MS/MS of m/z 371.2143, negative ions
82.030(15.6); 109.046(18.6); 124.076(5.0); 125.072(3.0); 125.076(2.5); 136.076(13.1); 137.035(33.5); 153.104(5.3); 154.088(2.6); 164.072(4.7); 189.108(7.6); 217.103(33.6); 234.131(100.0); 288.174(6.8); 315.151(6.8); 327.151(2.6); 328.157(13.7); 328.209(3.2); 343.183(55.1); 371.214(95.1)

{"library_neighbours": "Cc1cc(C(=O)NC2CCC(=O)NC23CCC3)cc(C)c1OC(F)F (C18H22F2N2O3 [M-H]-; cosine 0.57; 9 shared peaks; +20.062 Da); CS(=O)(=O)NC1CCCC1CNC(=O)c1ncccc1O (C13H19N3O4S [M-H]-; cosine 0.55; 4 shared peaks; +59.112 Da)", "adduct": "[M-H]-", "candidate_formulas": "C22H29FN2O2 (+0.7 ppm), C15H34FN2O5P (+7.1 ppm), C14H30F2N4O5 (+8.5 ppm); 45 CHNOPSFCl formulas within 10 ppm", "formula": "C22H29FN2O2", "precursor_ion": "C22H28FN2O2-", "fragments": "343.183 C20H24FN2O2-, 234.131 C14H17FNO-, 217.103 C14H14FO-, 137.035 C6H5N2O2-, 109.046 C7H6F-", "rdbe": "9", "smiles": "O=C1CCC(NC(=O)C2(Cc3cccc(F)c3)CCCCC2)C2(CCC2)N1", "name": "1-[(3-fluorophenyl)methyl]-N-{6-oxo-5-azaspiro[3.5]nonan-9-yl}cyclohexane-1-carboxamide", "instrument": "Bruker timsTOF Pro 2", "collision_energy": "40 eV", "ccs": "187.9"}
